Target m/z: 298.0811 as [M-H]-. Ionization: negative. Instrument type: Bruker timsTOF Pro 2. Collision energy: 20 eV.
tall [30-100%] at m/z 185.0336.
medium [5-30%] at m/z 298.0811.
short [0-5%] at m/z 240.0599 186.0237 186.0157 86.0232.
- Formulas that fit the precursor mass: C9H18ClN3O6 (-0.1 ppm), C13H12F3N3O2 (+0.7 ppm), C12H23Cl2NOS (+2.1 ppm); 38 CHNOPSFCl formulas within 10 ppm
- Formula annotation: C13H12F3N3O2
- Propose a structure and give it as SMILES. N#Cc1ccc(N2CCOC(C(N)=O)C2)cc1C(F)(F)F
